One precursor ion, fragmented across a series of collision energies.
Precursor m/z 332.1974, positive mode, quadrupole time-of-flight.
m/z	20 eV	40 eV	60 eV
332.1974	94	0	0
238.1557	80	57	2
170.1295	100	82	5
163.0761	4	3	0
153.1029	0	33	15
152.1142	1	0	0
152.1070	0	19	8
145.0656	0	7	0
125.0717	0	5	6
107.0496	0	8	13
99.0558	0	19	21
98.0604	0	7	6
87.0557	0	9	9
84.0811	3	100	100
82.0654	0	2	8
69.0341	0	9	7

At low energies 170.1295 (C8H16N3O+) dominates the spectrum; 84.0811 (C5H10N+) does so at high energies.
1. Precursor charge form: [M+H]+
2. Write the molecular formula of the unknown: C18H25N3O3
3. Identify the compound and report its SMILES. O=C(CCCOc1ccccc1)N1CCCC(N2CCNC2=O)C1
4. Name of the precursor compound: 1-[1-(4-phenoxybutanoyl)piperidin-3-yl]imidazolidin-2-one
